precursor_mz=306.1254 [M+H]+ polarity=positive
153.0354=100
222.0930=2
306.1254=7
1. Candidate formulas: C15H16FN3O3 (+1.8 ppm), C15H19N3O2S (-5.5 ppm), C10H19N5O4S (+7.7 ppm); 41 CHNOPSFCl formulas within 10 ppm
2. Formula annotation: C15H16FN3O3
3. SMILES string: COc1ccc(C(=O)N2CCCC2c2noc(C)n2)c(F)c1
4. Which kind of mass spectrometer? Bruker timsTOF Pro 2
5. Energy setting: 20 eV
6. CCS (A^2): 164.8
